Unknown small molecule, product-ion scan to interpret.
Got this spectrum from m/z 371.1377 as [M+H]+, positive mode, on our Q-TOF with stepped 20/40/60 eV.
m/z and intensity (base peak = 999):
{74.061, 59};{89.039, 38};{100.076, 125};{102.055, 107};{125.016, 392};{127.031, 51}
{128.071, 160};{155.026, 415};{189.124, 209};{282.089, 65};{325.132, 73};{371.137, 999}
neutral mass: 370.1295
precursor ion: C17H24ClN2O5+
fragments: 325.132 C16H22ClN2O3+; 282.089 C14H17ClNO3+; 189.124 C8H17N2O3+; 155.026 C8H8ClO+; 128.071 C6H10NO2+; 125.016 C7H6Cl+; 102.055 C4H8NO2+; 100.076 C5H10NO+
neutral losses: CH2O2 (formic acid (or H2O + CO)) to 325.132
diagnostic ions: 125.016 = chlorobenzyl; 100.076 = methylene-morpholinium
formula: C17H23ClN2O5
rdbe: 7
groups: carboxylic acid, amide, methoxy, tertiary amine, benzene ring, morpholine, aryl chloride
smiles: COc1ccc(Cl)cc1CC(=O)N1CCOC(CN(C)CC(=O)O)C1
name: 2-[({4-[2-(5-chloro-2-methoxyphenyl)acetyl]morpholin-2-yl}methyl)(methyl)amino]acetic acid
